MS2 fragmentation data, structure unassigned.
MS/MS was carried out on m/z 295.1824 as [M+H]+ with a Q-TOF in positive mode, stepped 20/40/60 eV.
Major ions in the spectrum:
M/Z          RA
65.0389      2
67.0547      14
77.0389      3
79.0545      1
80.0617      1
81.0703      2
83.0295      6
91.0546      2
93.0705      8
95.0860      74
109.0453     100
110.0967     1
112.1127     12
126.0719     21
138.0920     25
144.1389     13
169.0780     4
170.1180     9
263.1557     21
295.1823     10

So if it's [M+H]+, the molecule itself is 295.1824 - 1.0073 = 294.1751 Da.
Candidate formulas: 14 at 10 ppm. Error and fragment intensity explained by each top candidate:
C16H23FN2O2 +2.6 ppm, 100%
C19H22N2O +6.5 ppm, 56%
C9H20F2N8O +7.9 ppm, 63%
Given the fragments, C16H23FN2O2 is the most plausible formula (+2.6 ppm; RDBE 6).
Assigned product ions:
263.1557 C15H20FN2O+, loss of methanol (CH4O)
144.1389 C8H18NO+, loss of C8H6FNO
126.0719 C7H9FN+, loss of C9H15NO2
112.1127 C7H14N+, loss of C9H10FNO2
109.0453 C7H6F+, loss of C9H18N2O2; fluorobenzyl
95.0860 C7H11+, loss of C9H13FN2O2
67.0547 C5H7+, loss of C11H17FN2O2
Fragment-to-structure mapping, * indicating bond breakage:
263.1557 *CCC1(CNC(=O)NCc2ccc(F)cc2)CCC1
144.1389 *NCC1(CCOC)CCC1
126.0719 *NCc1ccc(F)cc1
112.1127 *CCC1(CN*)CCC1
Result: 1-[(4-fluorophenyl)methyl]-3-{[1-(2-methoxyethyl)cyclobutyl]methyl}urea | C16H23FN2O2 | COCCC1(CNC(=O)NCc2ccc(F)cc2)CCC1
